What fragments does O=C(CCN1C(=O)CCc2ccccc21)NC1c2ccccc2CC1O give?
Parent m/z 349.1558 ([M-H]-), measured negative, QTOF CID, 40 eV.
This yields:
intermediate (5 to 30%): 128.0497 [C9H6N-],306.1347 [C19H18N2O2-] | dominant (over 30%): 146.0620 [C9H8NO-]
Ion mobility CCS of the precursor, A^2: 191.9
